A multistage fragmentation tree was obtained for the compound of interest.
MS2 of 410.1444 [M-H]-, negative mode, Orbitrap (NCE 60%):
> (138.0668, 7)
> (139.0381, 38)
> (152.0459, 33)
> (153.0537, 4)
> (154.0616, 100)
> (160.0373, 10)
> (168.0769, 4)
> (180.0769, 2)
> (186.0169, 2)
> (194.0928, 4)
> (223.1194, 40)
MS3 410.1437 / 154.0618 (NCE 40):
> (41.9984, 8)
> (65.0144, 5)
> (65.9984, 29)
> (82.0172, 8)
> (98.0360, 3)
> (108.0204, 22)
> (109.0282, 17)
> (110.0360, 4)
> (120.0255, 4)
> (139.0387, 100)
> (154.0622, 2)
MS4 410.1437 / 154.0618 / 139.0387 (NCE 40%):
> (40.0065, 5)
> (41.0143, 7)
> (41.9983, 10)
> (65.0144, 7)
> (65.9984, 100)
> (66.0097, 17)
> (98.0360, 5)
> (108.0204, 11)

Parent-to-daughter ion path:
C18H19F3N5O3-, minus C12H11F3N2O gives C6H8N3O2-, minus CH3 gives C5H5N3O2-
1. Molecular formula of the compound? C18H20F3N5O3
2. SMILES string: COc1cc(N2CCN(C(=O)Nc3cccc(C(F)(F)F)c3)CC2)nc(OC)n1
